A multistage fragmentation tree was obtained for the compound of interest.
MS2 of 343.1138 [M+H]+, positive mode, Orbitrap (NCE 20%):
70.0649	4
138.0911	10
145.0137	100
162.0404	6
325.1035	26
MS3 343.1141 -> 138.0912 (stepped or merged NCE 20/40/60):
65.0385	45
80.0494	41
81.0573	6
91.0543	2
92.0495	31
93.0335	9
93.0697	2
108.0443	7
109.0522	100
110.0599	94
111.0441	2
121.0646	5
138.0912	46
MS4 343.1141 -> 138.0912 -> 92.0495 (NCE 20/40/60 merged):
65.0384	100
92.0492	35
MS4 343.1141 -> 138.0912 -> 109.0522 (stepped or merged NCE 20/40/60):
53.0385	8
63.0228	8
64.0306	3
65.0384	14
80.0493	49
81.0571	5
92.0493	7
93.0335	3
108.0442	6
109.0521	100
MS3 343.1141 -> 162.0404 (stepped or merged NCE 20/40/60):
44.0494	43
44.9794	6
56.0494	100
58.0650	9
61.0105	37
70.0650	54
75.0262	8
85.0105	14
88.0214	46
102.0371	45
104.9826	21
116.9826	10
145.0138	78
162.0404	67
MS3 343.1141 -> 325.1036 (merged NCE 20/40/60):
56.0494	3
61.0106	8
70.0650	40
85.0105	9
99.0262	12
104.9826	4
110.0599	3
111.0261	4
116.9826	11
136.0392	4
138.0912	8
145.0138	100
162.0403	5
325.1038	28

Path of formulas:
C15H23N2O3S2+ -(C7H11NO2S2)-> C8H12NO+ -(C2H6O)-> C6H6N+
C15H23N2O3S2+ -(C7H11NO2S2)-> C8H12NO+ -(C2H5)-> C6H7NO+
C15H23N2O3S2+ -(C9H11NO3)-> C6H12NS2+
C15H23N2O3S2+ -(H2O)-> C15H21N2O2S2+
formula: C15H22N2O3S2
smiles: CCOc1ccccc1NC(=O)NCC1(O)CSCCSC1
